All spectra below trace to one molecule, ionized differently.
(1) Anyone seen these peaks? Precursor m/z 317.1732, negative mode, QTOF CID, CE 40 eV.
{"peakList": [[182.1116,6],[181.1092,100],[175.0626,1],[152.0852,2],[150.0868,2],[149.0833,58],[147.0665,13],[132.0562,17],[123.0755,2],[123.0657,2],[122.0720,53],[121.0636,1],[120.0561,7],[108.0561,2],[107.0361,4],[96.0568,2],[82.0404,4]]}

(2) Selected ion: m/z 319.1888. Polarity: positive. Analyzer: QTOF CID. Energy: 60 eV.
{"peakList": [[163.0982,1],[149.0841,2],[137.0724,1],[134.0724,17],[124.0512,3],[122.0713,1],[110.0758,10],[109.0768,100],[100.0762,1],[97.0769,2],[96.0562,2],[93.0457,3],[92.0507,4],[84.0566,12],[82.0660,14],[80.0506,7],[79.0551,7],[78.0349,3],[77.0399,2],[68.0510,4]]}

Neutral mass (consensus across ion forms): 318.1805 from 317.1732 as [M-H]-, 318.1815 from 319.1888 as [M+H]+
Q: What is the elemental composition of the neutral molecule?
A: C15H22N6O2
Q: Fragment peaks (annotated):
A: from the [M-H]- precursor, 181.1092 C8H13N4O-; 149.0833 C7H9N4-; 147.0665 C7H7N4-; 132.0562 C7H6N3-; 122.0720 C6H8N3-
Q: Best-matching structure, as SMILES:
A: COC1CC(c2nc(C)n[nH]2)N(C(=O)Cn2nc(C)cc2C)C1
